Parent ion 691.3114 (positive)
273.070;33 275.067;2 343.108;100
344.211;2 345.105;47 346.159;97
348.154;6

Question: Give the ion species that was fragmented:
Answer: [2M+H]+
Question: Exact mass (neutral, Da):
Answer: 345.1511
Question: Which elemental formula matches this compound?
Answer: C18H23N3O2S
Question: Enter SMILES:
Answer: CC(C)N(C)C(=O)C1CSCN1C(=O)Cc1c[nH]c2ccccc12
Question: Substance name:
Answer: 3-[2-(1H-indol-3-yl)acetyl]-N-methyl-N-(propan-2-yl)-1,3-thiazolidine-4-carboxamide
Question: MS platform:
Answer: Bruker timsTOF Pro 2
Question: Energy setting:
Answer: 20 eV
Question: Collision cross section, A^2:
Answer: 247.3
